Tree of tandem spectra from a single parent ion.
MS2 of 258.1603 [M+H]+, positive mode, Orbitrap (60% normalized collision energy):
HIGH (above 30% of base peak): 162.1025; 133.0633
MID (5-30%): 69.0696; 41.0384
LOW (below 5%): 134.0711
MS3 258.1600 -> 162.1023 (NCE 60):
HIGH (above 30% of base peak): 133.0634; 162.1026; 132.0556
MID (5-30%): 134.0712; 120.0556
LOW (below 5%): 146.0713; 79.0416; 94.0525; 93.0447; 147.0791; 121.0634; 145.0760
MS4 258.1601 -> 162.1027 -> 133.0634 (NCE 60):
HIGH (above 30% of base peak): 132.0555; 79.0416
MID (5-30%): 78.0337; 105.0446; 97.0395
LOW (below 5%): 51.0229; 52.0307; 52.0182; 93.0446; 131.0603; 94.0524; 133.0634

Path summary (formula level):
C15H20N3O+ -(C6H8O)-> C9H12N3+ -(C2H5)-> C7H7N3+
Formula:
C15H19N3O
Structure, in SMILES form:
C1(C(C)C(=O)N2c3ccncc3N3CCC2C3)CC1
Can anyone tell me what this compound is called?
2-cyclopropyl-1-{1,4,8-triazatricyclo[7.2.1.0,2,7]dodeca-2,4,6-trien-8-yl}propan-1-one
